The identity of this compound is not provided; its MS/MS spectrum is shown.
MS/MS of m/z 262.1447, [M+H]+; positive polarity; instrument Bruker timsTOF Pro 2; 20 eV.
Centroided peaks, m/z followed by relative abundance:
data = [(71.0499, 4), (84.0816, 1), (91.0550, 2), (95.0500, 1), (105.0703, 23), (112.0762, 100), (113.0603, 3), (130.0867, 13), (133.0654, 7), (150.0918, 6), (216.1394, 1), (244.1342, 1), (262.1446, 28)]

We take [M+H]+, so the intact neutral weighs 262.1447 - 1.0073 = 261.1374 Da.
The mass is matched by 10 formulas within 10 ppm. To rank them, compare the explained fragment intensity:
C15H19NO3 +3.6 ppm, 95%
C8H16FN7O2 +9.5 ppm, 94%
C9H20N5O2P +7.5 ppm, 91%
C8H19N7OS +0.9 ppm, 76%
C12H20FNO4 -0.8 ppm, 72%
C15H19NO3 accounts for m/z 216.1394 as C14H18NO+, something the runner-up C8H16FN7O2 cannot do.
Top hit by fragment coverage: C15H19NO3 [+3.6 ppm, RDBE 7]
Main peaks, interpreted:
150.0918 C9H12NO+, loss of C6H8O2
133.0654 C9H9O+, loss of C6H11NO2
130.0867 C6H12NO2+, loss of C9H8O
112.0762 C6H10NO+, loss of C9H10O2
105.0703 C8H9+, loss of C7H11NO3
Formula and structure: C15H19NO3; C1(NC(=O)CCc2ccccc2)CC(CC(=O)O)C1
